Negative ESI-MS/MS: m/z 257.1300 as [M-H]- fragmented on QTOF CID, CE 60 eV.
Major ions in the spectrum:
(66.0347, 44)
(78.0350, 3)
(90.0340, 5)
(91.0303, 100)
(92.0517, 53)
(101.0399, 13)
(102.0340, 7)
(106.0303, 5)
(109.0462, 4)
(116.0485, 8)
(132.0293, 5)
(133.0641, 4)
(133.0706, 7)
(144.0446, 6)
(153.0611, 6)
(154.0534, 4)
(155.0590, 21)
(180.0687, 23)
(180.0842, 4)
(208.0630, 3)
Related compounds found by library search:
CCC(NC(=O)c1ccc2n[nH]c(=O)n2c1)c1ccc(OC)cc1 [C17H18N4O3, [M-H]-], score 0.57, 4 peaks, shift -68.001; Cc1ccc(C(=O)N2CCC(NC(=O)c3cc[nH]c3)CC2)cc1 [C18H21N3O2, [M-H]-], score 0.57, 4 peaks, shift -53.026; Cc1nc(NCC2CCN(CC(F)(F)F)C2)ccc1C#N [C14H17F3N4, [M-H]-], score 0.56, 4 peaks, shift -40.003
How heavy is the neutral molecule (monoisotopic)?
258.1368
Which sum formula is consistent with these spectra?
C15H18N2O2
Double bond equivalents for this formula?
8
Elucidated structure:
COCC(C)(NC(=O)c1ccc[nH]1)c1ccccc1
